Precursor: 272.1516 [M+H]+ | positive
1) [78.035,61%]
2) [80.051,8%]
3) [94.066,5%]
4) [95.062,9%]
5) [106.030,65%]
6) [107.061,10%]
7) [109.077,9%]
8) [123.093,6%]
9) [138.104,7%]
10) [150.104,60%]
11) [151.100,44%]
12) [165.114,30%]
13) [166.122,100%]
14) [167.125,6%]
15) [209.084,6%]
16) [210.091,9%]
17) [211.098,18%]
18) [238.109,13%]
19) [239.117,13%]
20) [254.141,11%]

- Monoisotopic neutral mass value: 271.1433
- what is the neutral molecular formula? C14H17N5O
- Top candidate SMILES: Cc1cc(CNC(=O)c2ccncc2)nc(N(C)C)n1
- MS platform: Bruker timsTOF Pro 2
- CE: 40 eV
- Collision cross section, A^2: 170.2
